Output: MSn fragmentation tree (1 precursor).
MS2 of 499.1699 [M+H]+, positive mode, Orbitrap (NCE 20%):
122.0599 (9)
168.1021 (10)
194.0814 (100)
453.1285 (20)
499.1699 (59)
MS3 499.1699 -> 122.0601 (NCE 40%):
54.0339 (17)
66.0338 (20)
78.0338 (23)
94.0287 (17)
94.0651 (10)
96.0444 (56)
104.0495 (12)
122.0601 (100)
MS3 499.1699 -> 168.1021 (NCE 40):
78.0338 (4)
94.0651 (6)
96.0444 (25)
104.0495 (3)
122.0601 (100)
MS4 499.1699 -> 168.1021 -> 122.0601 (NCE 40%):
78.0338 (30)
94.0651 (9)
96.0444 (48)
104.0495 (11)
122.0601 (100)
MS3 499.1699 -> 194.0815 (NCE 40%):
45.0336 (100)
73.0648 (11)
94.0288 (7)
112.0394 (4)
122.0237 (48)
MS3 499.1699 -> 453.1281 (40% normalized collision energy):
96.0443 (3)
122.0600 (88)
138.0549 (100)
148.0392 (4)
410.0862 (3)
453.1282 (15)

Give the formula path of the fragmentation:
C24H22F3N6O3+ -(C17H14F3N5O2)-> C7H8NO+
C24H22F3N6O3+ -(C15H8F3N5O)-> C9H14NO2+ -(C2H6O)-> C7H8NO+
C24H22F3N6O3+ -(C14H10F3N5)-> C10H12NO3+
C24H22F3N6O3+ -(C2H6O)-> C22H16F3N6O2+
1. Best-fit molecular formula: C24H21F3N6O3
2. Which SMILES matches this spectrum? c1cncc(-c2cc(C(F)(F)F)n(-c3ccc(NC(=O)c4ccc(=O)n(CCOCC)c4)nc3)n2)c1
